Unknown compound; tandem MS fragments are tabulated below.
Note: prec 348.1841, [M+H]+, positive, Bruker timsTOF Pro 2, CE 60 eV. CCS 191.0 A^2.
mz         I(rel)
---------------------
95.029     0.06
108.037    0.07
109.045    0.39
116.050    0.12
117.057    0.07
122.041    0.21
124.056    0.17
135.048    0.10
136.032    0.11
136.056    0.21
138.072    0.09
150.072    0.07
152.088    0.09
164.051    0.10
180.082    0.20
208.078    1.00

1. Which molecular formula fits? C17H22FN5O2
2. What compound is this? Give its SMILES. CC(C)n1ncnc1CNC(=O)c1ccc(N2CCOCC2)c(F)c1
3. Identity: 3-fluoro-4-(morpholin-4-yl)-N-{[1-(propan-2-yl)-1H-1,2,4-triazol-5-yl]methyl}benzamide
